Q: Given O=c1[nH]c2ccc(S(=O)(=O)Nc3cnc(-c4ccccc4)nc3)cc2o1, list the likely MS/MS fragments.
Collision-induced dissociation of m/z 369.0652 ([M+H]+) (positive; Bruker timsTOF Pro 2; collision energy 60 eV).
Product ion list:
77.039 (5) = C6H5+; 90.047 (7); 104.050 (87); 116.050 (6); 117.057 (43); 143.061 (4); 144.068 (100); 170.072 (99) = C10H8N3+
